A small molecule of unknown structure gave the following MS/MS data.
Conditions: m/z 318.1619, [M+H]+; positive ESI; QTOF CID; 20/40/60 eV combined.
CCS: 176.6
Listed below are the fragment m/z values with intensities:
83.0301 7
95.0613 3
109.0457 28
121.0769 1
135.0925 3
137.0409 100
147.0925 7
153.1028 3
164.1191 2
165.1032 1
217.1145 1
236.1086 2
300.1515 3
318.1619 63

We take [M+H]+, so the intact neutral weighs 318.1619 - 1.0073 = 317.1546 Da.
Mass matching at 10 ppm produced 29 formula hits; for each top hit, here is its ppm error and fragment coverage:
C14H21F2N3O3 -1.5 ppm, 98%
C17H20FN3O2 +2.1 ppm, 100%
C15H25FNO3P -3.1 ppm, 98%
C12H21ClFN7 +4.8 ppm, 98%
C10H17F2N9O +7.0 ppm, 100%
Both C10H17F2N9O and C17H20FN3O2 rationalize the MS/MS pattern to the same extent, and the correct formula is C17H20FN3O2 (+2.1 ppm, RDBE 9).
Proposed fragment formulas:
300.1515 C17H19FN3O+, loss of water (H2O)
137.0409 C8H6FO+, loss of C9H15N3O
109.0457 C7H6F+, loss of C10H15N3O2; fluorobenzyl
Structure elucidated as Cc1cccc(C(=O)N2CC(CO)C(c3cnn(C)c3)C2)c1F; its formula is C17H20FN3O2.
